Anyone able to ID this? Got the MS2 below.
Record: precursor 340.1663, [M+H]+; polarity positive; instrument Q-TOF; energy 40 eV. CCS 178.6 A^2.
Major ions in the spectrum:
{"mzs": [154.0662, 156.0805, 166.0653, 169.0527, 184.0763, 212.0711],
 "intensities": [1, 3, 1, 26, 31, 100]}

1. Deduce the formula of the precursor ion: C19H22N3O3+
2. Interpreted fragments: 212.0711 C13H10NO2+, 184.0763 C12H10NO+, 169.0527 C11H7NO+, 156.0805 C11H10N+
3. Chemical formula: C19H21N3O3
4. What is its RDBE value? 11
5. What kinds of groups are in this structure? amide, methoxy, benzene ring, pyridine, pyrrolidine
6. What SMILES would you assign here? COc1ccc(C(=O)N2CC(C)C(C(N)=O)C2)cc1-c1ccccn1
